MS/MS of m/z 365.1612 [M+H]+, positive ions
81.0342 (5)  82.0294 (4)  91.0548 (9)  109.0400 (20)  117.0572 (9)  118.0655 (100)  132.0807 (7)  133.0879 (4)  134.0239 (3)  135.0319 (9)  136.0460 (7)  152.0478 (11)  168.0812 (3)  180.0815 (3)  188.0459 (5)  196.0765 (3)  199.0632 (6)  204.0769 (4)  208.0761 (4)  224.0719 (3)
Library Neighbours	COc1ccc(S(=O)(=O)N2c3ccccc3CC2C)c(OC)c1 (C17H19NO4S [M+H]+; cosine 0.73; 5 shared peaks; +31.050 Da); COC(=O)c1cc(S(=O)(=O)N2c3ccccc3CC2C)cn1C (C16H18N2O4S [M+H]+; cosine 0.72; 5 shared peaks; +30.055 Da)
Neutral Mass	364.1535
Candidate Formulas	C20H20N4O3 (+1.1 ppm), C12H21F5N4O3 (+1.5 ppm), C14H22F2N4O5 (-5.2 ppm), C14H28ClF3N2OS (-6.5 ppm); 83 CHNOPSFCl formulas within 10 ppm
Formula	C20H20N4O3
Smiles	COc1cnc(NC(=O)c2occc2CN2c3ccccc3CC2C)cn1
Instrument	Bruker timsTOF Pro 2
Collision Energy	60 eV
Ccs	189.3
